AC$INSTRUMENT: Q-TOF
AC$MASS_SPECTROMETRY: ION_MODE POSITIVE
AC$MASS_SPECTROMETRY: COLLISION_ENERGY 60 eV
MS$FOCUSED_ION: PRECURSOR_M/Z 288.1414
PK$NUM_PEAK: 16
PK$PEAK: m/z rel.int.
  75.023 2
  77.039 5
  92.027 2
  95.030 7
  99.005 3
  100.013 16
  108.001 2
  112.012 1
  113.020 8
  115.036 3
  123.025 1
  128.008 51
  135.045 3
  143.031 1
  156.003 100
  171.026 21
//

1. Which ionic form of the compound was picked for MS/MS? [M+H]+
2. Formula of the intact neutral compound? C14H19F2NO3
3. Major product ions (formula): 171.026 C8H5F2O2+, 156.003 C7H2F2O2+, 128.008 C6H2F2O+
4. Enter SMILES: COc1c(F)ccc(F)c1C(=O)NCCC(O)C(C)C
